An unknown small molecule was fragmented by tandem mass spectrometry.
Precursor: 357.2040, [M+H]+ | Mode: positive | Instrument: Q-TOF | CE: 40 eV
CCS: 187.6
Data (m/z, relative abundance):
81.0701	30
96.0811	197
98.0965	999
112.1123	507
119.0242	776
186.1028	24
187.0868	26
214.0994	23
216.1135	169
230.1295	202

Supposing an [M+H]+ ion, M works out to 357.2040 - 1.0073 = 356.1967 Da.
How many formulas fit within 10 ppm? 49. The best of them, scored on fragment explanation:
C18H24N6O2 +1.8 ppm, 100%
C15H28ClF3N4 +3.5 ppm, 98%
C13H25ClN10 +4.2 ppm, 99%
C10H29ClN10S -5.2 ppm, 99%
Final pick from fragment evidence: C18H24N6O2, at +1.8 ppm, RDBE 10.
Here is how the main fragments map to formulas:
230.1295 C13H16N3O+, loss of C5H9N3O
216.1135 C12H14N3O+, loss of C6H11N3O
119.0242 C6H3N2O+, loss of C12H22N4O
112.1123 C7H14N+, loss of C11H11N5O2
98.0965 C6H12N+, loss of C12H13N5O2
96.0811 C6H10N+, loss of C12H15N5O2
Interpreted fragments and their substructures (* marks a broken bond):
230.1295 *c1cc(C(=O)N2CCCC(N(*)CC)CC2)c[nH]1
216.1135 *C1CCCN(C(=O)c2c[nH]c(C#N)c2)CC1
119.0242 *C(=O)c1c[nH]c(C#N)c1
98.0965 *C1CCCN(*)CC1
Verdict: CCN(Cc1noc(C)n1)C1CCCN(C(=O)c2c[nH]c(C#N)c2)CC1 (formula C18H24N6O2).
